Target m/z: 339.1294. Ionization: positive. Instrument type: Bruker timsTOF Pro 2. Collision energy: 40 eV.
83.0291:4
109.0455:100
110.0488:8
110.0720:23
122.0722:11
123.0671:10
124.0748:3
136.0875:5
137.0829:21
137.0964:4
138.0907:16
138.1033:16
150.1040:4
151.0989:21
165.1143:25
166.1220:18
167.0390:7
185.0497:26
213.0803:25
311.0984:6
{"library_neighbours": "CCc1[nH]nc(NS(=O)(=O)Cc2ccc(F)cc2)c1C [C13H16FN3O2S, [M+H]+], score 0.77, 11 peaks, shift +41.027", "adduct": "[M+H]+", "candidate_formulas": "C15H19FN4O2S (+2.5 ppm), C10H20ClFN8S (+5.0 ppm), C18H21F2O2P (-7.7 ppm); 72 CHNOPSFCl formulas within 10 ppm", "formula": "C15H19FN4O2S", "rdbe": "8", "groups": "sulfonamide, benzene ring, aryl fluoride", "smiles": "Cn1c(CNS(=O)(=O)Cc2ccc(F)cc2)nnc1C1CCC1", "name": "N-[(5-cyclobutyl-4-methyl-4H-1,2,4-triazol-3-yl)methyl]-1-(4-fluorophenyl)methanesulfonamide"}
